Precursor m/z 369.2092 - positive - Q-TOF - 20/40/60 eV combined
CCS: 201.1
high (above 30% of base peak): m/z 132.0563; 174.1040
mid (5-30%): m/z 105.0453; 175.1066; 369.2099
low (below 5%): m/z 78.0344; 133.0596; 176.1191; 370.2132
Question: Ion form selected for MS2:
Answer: [M+H]+
Question: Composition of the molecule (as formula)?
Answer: C21H25FN4O
Question: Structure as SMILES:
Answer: C1CC(Oc2ccc(F)cc2)CCN1Cc1cnc2c(cnn2C(C)C)c1
